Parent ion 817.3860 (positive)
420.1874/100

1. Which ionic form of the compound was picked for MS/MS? [2M+Na]+
2. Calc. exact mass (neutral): 397.1977
3. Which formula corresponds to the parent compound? C20H26F3N3O2
4. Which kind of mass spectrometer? Bruker timsTOF Pro 2
5. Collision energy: 40 eV
6. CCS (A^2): 275.0
